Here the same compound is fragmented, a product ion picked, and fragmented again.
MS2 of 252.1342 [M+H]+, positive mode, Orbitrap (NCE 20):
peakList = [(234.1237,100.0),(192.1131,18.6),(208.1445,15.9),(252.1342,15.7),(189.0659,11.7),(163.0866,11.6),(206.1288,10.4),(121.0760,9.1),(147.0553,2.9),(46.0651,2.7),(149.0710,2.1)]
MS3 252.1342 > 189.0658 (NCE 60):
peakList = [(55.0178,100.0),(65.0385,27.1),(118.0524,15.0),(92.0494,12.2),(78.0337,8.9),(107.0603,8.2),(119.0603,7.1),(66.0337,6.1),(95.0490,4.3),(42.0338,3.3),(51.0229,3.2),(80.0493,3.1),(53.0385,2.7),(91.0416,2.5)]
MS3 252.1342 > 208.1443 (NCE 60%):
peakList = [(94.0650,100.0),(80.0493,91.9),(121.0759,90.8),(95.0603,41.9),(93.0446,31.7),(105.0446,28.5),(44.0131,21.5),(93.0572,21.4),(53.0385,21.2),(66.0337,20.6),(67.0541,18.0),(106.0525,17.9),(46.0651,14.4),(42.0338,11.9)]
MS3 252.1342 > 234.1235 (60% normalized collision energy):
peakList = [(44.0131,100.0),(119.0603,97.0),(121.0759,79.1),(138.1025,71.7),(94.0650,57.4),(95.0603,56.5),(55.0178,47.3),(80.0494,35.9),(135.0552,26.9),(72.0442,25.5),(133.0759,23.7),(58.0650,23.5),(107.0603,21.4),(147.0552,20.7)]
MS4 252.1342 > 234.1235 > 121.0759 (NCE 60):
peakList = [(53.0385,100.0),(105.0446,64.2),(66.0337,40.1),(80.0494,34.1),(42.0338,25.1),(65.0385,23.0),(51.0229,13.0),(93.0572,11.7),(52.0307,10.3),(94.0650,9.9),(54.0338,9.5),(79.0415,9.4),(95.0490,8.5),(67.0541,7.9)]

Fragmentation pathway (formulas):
C12H18N3O3+ -(C2H9NO)-> C10H9N2O2+
C12H18N3O3+ -(CO2)-> C11H18N3O+
C12H18N3O3+ -(H2O)-> C12H16N3O2+ -(C5H7NO2)-> C7H9N2+
From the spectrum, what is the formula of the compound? C12H17N3O3. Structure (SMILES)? CCN1C(=O)CCC(C(=O)O)C1c1cnn(C)c1.
